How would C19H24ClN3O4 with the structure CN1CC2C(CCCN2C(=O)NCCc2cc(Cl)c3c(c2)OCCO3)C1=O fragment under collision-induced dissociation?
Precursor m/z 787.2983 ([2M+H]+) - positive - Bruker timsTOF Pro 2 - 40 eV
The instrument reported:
140.0721 38;
155.1184 294;
181.0973 474;
182.1055 28;
182.1108 32;
198.1294 31;
394.1529 1000
CCS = 249.6
